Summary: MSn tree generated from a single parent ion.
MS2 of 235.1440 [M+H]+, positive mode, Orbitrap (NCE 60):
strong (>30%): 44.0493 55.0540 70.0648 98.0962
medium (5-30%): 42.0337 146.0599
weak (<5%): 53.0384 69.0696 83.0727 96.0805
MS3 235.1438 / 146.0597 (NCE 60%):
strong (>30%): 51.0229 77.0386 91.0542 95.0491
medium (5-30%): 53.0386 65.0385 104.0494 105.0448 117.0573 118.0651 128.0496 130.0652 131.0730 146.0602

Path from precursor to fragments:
C13H19N2O2+, minus C4H11NO gives C9H8NO+
{"formula": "C13H18N2O2", "name": "2-[(1-methylpiperidin-4-yl)amino]benzoic acid", "smiles": "CN1CCC(Nc2ccccc2C(=O)O)CC1"}
